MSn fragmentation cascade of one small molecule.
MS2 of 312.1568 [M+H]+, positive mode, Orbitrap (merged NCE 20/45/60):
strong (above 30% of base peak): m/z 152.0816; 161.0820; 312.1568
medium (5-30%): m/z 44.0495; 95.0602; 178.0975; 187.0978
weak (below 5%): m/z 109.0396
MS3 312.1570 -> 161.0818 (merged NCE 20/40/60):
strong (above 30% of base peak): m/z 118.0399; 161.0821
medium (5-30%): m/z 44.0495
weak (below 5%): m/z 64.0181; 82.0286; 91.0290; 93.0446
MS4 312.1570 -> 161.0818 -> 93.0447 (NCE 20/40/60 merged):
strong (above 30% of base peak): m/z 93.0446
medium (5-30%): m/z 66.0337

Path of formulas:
C15H18N7O+ -(C7H9N3O)-> C8H9N4+ -(C3H4N2)-> C5H5N2+
Question: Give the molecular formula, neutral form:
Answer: C15H17N7O
Question: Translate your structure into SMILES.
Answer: c1nc(N2CCN(c3nccc(OC)n3)CC2)c2cc[nH]c2n1
Question: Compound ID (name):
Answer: 4-methoxy-2-(4-{7H-pyrrolo[2,3-d]pyrimidin-4-yl}piperazin-1-yl)pyrimidine
